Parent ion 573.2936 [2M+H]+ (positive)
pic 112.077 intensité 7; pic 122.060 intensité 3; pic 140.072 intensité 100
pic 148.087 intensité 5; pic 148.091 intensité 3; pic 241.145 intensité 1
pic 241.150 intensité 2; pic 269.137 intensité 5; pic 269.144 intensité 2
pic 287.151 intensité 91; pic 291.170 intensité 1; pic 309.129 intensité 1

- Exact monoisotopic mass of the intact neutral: 286.1430
- Chemical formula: C15H18N4O2
- Formula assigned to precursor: C30H37N8O4+
- Note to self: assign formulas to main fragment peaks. 287.151 C15H19N4O2+; 148.087 C8H10N3+; 140.072 C7H10NO2+; 112.077 C6H10NO+
- In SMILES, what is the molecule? Cc1n[nH]c2cc(NC(=O)CC3CCN(C)C3=O)ccc12
- Instrument: Bruker timsTOF Pro 2
- Energy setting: stepped 20/40/60 eV
- Collision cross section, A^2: 235.4
